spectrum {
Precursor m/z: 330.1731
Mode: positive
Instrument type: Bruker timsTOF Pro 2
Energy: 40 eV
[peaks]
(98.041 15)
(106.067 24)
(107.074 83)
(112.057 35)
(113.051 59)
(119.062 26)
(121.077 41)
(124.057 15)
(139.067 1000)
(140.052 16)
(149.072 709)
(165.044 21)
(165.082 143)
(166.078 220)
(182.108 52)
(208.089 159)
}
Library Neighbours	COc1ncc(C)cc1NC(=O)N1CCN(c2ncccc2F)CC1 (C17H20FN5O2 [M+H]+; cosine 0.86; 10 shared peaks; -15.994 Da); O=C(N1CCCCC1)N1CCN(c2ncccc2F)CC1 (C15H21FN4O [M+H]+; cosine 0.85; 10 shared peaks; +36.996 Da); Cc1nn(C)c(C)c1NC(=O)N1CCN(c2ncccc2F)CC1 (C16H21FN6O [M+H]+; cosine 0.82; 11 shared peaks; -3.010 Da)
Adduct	[M+H]+
Neutral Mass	329.1652
Candidate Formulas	C14H29F2NOS2 (-0.1 ppm), C19H24ClN3 (-0.2 ppm), C16H27NO4S (-0.8 ppm), C17H20FN5O (+1.9 ppm), C17H23N5S (-4.8 ppm); 34 CHNOPSFCl formulas within 10 ppm
Formula	C17H20FN5O
Fragments	208.089 C10H11FN3O+, 166.078 C8H9FN3+, 165.082 C9H10FN2+, 149.072 C8H9N2O+, 139.067 C7H8FN2+
Rdbe	10
Groups	urea; pyridine; piperazine; aryl fluoride
Smiles	Cc1cnccc1CNC(=O)N1CCN(c2ncccc2F)CC1
